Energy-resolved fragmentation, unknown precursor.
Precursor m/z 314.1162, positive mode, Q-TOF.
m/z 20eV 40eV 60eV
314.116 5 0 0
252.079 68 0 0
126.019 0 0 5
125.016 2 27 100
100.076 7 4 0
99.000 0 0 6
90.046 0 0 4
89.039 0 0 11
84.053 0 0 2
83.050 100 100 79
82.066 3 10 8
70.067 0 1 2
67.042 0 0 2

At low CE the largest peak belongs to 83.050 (C5H7O+); by high CE, 125.016 (C7H6Cl+) is largest.
Precursor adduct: [M+H]+. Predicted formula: C15H20ClNO4. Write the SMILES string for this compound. c1cc(Cl)ccc1CC(=O)NCC1(OCCO)CCOC1.
